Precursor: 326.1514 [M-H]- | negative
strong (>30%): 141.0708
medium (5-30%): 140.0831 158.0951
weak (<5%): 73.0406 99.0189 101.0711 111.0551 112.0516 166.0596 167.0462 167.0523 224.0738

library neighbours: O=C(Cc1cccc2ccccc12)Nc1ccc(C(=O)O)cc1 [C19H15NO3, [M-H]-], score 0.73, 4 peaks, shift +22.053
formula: C18H21N3O3
groups: amide, benzene ring
smiles: c1cccc2c(CC(=O)NCC(=O)N(CC)CC(N)=O)cccc12
instrument: Bruker timsTOF Pro 2
collision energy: 40 eV
ccs: 178.6
